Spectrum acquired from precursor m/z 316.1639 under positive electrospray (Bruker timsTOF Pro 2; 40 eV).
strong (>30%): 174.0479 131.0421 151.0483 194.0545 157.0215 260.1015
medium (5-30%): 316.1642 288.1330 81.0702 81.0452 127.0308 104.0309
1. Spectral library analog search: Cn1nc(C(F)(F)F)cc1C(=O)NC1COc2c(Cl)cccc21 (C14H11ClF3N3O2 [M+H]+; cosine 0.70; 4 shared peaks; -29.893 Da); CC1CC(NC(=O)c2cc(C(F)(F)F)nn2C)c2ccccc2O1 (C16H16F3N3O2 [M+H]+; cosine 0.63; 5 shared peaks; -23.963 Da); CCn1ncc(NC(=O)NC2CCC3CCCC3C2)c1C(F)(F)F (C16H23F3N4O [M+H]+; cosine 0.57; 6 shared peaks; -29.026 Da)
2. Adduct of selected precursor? [M+H]+
3. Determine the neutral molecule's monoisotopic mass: 315.1558
4. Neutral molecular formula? C15H20F3N3O
5. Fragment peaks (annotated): 260.1015 C11H13F3N3O+; 194.0545 C6H7F3N3O+; 174.0479 C6H6F2N3O+; 157.0215 C6H3F2N2O+; 151.0483 C5H6F3N2+
6. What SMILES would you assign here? N(CC1(C2CCC2)CCC1)C(=O)c1ccnn1CC(F)(F)F
